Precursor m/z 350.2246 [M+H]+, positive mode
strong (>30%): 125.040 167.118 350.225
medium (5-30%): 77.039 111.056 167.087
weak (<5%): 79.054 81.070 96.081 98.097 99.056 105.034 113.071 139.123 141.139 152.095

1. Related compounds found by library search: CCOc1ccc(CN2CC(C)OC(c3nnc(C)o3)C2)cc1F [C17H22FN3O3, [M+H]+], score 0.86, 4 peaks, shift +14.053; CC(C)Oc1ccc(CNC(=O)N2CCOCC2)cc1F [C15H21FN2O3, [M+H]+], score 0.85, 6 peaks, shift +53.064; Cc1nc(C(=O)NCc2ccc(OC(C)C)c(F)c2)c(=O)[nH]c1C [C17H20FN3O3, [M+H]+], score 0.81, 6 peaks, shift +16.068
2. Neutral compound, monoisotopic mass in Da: 349.2166
3. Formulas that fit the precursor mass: C19H28FN3O2 (+2.2 ppm), C18H33ClFNO2 (-3.0 ppm), C11H27N9O4 (-3.7 ppm), C12H25F2N9O (+6.6 ppm); 23 CHNOPSFCl formulas within 10 ppm
4. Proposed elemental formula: C19H28FN3O2
5. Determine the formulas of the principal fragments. 167.118 C9H15N2O+, 167.087 C10H12FO+, 125.040 C7H6FO+, 111.056 C5H7N2O+, 77.039 C6H5+
6. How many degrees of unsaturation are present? 7
7. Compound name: N-{[3-fluoro-4-(propan-2-yloxy)phenyl]methyl}-9-methyl-3,9-diazabicyclo[4.2.1]nonane-3-carboxamide
8. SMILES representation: CC(C)Oc1ccc(CNC(=O)N2CCC3CCC(C2)N3C)cc1F
9. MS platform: Bruker timsTOF Pro 2
10. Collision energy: stepped 20/40/60 eV
11. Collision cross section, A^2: 185.0
